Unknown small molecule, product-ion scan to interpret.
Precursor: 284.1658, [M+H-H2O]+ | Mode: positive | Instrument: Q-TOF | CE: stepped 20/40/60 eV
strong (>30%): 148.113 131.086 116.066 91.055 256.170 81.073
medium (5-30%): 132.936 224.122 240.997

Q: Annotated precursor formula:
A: C18H22NO2+
Q: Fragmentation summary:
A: 148.113 C10H14N+; 131.086 C10H11+; 91.055 C7H7+
Q: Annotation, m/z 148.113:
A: C10H14N+
Q: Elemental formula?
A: C18H23NO3
Q: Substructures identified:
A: carboxylic acid; amide; benzene ring
Q: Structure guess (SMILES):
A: CCC(CNC(=O)C1CC=CCC1)(C(=O)O)c1ccccc1
